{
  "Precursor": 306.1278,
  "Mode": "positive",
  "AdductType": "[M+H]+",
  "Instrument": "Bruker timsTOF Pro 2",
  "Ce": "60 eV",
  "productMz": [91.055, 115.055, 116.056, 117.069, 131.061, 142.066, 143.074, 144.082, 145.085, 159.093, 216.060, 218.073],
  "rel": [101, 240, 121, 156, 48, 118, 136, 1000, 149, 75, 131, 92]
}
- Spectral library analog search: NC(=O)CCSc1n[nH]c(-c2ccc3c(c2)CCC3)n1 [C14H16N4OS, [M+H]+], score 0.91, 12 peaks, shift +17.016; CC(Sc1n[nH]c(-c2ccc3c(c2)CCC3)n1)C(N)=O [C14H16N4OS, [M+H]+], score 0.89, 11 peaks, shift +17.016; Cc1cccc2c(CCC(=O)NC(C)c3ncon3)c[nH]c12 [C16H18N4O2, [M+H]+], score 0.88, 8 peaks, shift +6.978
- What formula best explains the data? C15H19N3O2S
- Key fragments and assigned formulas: 216.060 C11H10N3S+, 117.069 C9H9+, 115.055 C9H7+
- Substructures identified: alcohol, methoxy, thioether, benzene ring
- Deduced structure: COCC(O)CSc1n[nH]c(-c2ccc3c(c2)CCC3)n1
